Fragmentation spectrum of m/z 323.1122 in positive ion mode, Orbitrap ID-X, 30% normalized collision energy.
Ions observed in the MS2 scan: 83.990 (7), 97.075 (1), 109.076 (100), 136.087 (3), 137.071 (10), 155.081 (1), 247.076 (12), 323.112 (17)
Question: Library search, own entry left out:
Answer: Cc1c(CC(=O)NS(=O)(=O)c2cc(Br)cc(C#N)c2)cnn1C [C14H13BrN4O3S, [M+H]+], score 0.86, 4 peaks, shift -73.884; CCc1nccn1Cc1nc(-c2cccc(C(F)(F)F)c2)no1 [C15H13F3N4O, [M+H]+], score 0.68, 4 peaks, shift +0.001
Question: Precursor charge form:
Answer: [M+H]+
Question: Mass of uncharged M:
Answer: 322.1053
Question: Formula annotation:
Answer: C12H14F4N4O2
Question: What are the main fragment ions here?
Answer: 137.071 C7H9N2O+, 136.087 C7H10N3+, 109.076 C6H9N2+
Question: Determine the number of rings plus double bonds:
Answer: 6
Question: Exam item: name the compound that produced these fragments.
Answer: 3,5-bis(difluoromethyl)-1-[(3,5-dimethyl-1H-pyrazol-1-yl)acetyl]-4,5-dihydro-1H-pyrazol-5-ol
Question: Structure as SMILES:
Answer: n1c(C)cc(C)n1CC(=O)N1N=C(C(F)F)CC1(O)C(F)F
